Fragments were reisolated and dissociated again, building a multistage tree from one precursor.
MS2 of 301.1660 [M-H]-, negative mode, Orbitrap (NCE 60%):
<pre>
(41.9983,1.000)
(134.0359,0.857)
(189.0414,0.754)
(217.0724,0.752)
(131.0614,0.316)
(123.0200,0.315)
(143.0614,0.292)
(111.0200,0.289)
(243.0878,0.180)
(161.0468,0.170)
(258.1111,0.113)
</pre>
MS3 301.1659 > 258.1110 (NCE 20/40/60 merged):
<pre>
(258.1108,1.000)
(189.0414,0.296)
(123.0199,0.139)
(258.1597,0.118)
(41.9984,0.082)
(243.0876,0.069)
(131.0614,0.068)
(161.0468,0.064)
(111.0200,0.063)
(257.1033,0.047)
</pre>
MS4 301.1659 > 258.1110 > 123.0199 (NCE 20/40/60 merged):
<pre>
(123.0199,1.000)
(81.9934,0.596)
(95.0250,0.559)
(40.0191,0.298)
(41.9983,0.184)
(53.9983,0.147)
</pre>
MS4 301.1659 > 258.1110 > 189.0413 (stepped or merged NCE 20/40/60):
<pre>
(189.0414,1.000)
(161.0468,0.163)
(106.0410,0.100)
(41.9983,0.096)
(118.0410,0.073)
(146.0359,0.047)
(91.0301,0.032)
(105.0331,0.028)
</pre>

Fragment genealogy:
C16H21N4O2- -(C3H7)-> C13H14N4O2- -(C8H11N2)-> C5H3N2O2-
C16H21N4O2- -(C3H7)-> C13H14N4O2- -(C5H9)-> C8H5N4O2-
{"formula": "C16H22N4O2", "np_class": "Alkaloids > Histidine alkaloids > Imidazole alkaloids", "smiles": "C=CC(C)(C)c1[nH]cnc1C=C1NC(=O)C(C(C)C)NC1=O", "name": "Aurantiamine", "main_family": "Trichocomaceae"}
